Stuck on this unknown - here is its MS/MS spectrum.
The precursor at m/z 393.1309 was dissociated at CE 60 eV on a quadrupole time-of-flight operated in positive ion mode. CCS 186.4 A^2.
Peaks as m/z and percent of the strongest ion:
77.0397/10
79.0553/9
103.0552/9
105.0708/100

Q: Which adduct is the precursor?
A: [M+H]+
Q: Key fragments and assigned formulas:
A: 105.0708 C8H9+, 103.0552 C8H7+, 79.0553 C6H7+, 77.0397 C6H5+
Q: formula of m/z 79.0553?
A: C6H7+
Q: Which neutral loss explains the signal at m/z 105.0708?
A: C11H16N2O3S2
Q: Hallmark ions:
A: 77.0397 = phenyl
Q: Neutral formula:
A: C19H24N2O3S2
Q: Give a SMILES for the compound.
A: Cc1ccccc1CN(C)C(=O)c1sccc1S(=O)(=O)N1CCCCC1
Q: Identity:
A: N-methyl-N-[(2-methylphenyl)methyl]-3-(piperidine-1-sulfonyl)thiophene-2-carboxamide
